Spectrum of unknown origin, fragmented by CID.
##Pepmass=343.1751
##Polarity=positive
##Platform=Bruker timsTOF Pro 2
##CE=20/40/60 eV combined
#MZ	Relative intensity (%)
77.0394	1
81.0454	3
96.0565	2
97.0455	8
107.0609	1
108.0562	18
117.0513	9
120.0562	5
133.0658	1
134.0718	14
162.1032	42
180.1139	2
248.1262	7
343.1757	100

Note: [M+H]+ assumed; M = 343.1751 - 1.0073 = 342.1678 Da.
Elemental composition C16H21F3N4O (+3.1 ppm, RDBE 7), picked from 48 formulas within 10 ppm.
Product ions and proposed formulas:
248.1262 C12H17F3NO+, loss of C4H5N3
134.0718 C7H8N3+, loss of C9H14F3NO
120.0562 C6H6N3+, loss of C10H16F3NO
117.0513 C6H7F2+, loss of C10H15FN4O
108.0562 C5H6N3+, loss of C11H16F3NO
Proposed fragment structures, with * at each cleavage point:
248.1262 *CCCC(C*)NC(=O)C1(C(F)(F)F)CCCC1
We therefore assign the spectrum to O=C(NC1CCCN(c2cccnn2)C1)C1(C(F)(F)F)CCCC1, a compound of formula C16H21F3N4O.
